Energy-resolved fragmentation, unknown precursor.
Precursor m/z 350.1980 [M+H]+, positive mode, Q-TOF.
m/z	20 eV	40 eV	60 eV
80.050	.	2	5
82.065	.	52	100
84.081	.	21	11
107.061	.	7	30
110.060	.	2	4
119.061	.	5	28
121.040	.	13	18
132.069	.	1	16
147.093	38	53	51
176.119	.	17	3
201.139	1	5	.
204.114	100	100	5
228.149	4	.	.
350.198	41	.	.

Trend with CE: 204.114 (C11H14N3O+) dominant early, 82.065 (C5H8N+) dominant late.
Q: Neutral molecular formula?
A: C20H23N5O
Q: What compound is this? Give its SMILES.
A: N(C(=O)CN1CCCC1c1nc2ccccc2n1CC)c1cccnc1
